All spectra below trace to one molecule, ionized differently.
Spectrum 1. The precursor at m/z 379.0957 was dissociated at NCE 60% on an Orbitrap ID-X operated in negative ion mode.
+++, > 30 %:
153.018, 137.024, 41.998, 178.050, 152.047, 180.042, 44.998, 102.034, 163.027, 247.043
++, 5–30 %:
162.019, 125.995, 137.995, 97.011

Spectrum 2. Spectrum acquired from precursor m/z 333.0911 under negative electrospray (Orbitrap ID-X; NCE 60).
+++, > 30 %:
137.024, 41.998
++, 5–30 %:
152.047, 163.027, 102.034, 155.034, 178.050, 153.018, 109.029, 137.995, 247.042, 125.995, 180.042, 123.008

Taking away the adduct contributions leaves 334.0975 from 379.0957 as [M+HCOO]-; 334.0984 from 333.0911 as [M-H]-.
formula	C16H18N2O4S
fragments	from the [M+HCOO]- precursor, 180.042 C9H8O4-, 178.050 C9H8NO3-, 152.047 C8H8O3-, 97.011 C5H5S-, 41.998 CNO-
smiles	COc1cc(C(=O)NN=Cc2ccsc2C)cc(OC)c1OC
